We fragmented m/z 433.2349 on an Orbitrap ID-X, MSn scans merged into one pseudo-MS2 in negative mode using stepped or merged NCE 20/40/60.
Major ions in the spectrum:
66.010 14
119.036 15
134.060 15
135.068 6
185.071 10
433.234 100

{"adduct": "[M-H]-", "candidate_formulas": "C23H34N2O6 (+1.1 ppm), C24H30N6O2 (-2.0 ppm), C32H31F (+2.8 ppm), C15H37F2N6O2PS (+4.0 ppm); 51 CHNOPSFCl formulas within 5 ppm", "formula": "C24H30N6O2", "smiles": "C=CC(=O)Nc1cccc(Nc2cc(N3CCCCC3CCO)nc3c(CC)cnn23)c1", "name": "CDK12-IN-E9"}
